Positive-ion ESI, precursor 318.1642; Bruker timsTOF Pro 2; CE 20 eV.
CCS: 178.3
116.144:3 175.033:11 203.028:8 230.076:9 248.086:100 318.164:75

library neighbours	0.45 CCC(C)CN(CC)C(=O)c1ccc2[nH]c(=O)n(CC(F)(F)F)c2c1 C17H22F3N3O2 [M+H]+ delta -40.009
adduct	[M+H]+
formula	C17H23N3OS
precursor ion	C17H24N3OS+
smiles	CCN(C(=O)Cc1csc(-c2ccccn2)n1)C(C)C(C)C
